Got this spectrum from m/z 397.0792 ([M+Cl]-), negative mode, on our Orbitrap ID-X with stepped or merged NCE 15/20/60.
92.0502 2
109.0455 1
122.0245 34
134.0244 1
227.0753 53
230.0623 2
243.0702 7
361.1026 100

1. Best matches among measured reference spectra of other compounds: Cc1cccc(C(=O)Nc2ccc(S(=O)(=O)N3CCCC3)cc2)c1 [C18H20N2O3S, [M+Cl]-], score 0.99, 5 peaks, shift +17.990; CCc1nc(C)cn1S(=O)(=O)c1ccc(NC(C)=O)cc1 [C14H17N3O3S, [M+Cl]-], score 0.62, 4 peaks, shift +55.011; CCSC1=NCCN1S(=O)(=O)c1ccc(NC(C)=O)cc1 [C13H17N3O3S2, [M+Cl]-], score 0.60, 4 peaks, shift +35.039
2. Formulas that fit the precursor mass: C18H19FN2O3S (-0.7 ppm), C12H27ClN2O4S2 (-0.8 ppm), C26H15FO (-2.5 ppm); 57 CHNOPSFCl formulas within 5 ppm
3. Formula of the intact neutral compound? C18H19FN2O3S
4. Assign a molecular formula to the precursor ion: C18H19ClFN2O3S-
5. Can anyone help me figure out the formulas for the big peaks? 361.1026 C18H18FN2O3S-
6. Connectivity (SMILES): Cc1cc(C(=O)Nc2ccc(S(=O)(=O)N3CCCC3)cc2)ccc1F
7. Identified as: 4-fluoro-3-methyl-N-[4-(pyrrolidine-1-sulfonyl)phenyl]benzamide
